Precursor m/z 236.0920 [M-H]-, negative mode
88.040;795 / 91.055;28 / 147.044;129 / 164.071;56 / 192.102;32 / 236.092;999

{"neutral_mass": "237.1001", "formula": "C12H15NO4", "fragments": "164.071 C9H10NO2-, 147.044 C9H7O2-, 88.040 C3H6NO2-", "class": "Organic acids and derivatives / Carboxylic acids and derivatives", "smiles": "CC(O)C(=O)NC(Cc1ccccc1)C(=O)O", "name": "N-lactoyl-phenylalanine", "reported_from": "Mus musculus, Homo sapiens, Equus ferus, among others", "instrument": "Orbitrap ID-X", "collision_energy": "NCE 20"}
